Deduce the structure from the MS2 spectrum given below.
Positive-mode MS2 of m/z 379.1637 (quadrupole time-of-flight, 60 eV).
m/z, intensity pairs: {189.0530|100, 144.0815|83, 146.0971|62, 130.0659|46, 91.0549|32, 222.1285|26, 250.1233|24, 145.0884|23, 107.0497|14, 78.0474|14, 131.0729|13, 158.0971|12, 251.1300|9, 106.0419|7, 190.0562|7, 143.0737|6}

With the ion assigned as [M+H]+, the free molecule has mass 379.1637 - 1.0073 = 378.1564.
Accurate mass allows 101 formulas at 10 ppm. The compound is C20H21F3N2O2 (+2.4 ppm, 10 rings plus double bonds).
How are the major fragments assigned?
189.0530 C9H8F3O+, loss of C11H14N2O
107.0497 C7H7O+, loss of C13H15F3N2O
Give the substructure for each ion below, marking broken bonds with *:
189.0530 *Cc1cccc(OCC(F)(F)F)c1
We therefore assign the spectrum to c1cc(CN2c3ccccc3C(C(N)=O)CC2C)cc(OCC(F)(F)F)c1, a compound of formula C20H21F3N2O2.
The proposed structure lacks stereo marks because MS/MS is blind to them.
